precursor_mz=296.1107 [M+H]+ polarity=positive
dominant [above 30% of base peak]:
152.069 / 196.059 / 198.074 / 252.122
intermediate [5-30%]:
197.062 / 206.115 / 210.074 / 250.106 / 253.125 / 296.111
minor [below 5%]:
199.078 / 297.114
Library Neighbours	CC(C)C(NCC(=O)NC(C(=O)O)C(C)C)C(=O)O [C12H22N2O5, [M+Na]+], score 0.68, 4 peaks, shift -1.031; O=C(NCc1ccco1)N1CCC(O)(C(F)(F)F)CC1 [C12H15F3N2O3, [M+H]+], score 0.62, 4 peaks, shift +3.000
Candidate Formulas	C12H16F3NO4 (+1.0 ppm), C6H17F3N5O3P (+4.4 ppm), C8H18FN7S2 (-5.1 ppm); 31 CHNOPSFCl formulas within 10 ppm
Formula	C12H16F3NO4
Fragments	252.122 C11H17F3NO2+; 196.059 C7H9F3NO2+; 152.069 C6H9F3N+
Groups	carboxylic acid, carbamate, piperidine, trifluoromethyl
Name	1-[(cyclopropylmethoxy)carbonyl]-4-(trifluoromethyl)piperidine-2-carboxylic acid
Smiles	O=C(O)C1CC(C(F)(F)F)CCN1C(=O)OCC1CC1
Instrument	Bruker timsTOF Pro 2
Collision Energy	20 eV
Ccs	158.4
